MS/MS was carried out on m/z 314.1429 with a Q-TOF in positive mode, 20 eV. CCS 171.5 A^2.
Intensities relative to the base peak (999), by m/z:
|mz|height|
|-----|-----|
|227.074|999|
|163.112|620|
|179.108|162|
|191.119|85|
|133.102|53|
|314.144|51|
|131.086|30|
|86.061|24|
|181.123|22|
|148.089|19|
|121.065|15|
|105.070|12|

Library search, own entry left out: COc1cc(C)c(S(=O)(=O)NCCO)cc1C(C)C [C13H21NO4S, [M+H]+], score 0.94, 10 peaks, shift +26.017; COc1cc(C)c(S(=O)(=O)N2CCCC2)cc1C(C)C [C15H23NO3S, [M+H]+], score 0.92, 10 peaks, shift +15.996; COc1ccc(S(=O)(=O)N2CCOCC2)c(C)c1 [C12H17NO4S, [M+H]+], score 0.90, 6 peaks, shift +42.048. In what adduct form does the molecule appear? [M+H]+. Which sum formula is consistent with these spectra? C15H23NO4S. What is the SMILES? c1c(C(C)C)c(OC)cc(C)c1S(=O)(=O)N1CCOCC1.
